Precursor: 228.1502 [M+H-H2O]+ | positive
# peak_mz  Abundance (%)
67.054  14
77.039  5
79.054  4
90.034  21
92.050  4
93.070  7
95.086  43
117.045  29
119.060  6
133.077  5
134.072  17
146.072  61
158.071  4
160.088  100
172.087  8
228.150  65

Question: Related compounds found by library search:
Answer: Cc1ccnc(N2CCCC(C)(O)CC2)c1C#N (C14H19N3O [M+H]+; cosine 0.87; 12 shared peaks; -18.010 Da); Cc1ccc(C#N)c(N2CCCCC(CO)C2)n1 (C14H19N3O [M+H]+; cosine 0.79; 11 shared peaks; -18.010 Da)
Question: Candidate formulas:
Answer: C14H19N3O (+2.8 ppm), C12H24NO2P (-4.0 ppm), C13H24ClNO (-4.7 ppm), C7H16FN9 (+9.0 ppm); 6 CHNOPSFCl formulas within 10 ppm
Question: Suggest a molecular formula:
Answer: C14H19N3O
Question: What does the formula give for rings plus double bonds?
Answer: 7
Question: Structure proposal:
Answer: Cc1ccc(N2CCCC(C)(O)CC2)nc1C#N
Question: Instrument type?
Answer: Bruker timsTOF Pro 2
Question: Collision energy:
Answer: 20/40/60 eV combined
Question: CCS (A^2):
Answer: 152.7
